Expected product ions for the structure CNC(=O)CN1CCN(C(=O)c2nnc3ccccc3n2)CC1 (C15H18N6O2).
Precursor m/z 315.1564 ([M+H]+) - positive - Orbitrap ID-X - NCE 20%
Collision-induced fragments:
peak_list <- data.frame(mz = c(99.092, 201.077, 256.119, 315.156),
  height = c(30, 7, 100, 55),
  annotation = c("C5H11N2+", "C10H9N4O+", "C13H14N5O+", "C15H19N6O2+"))
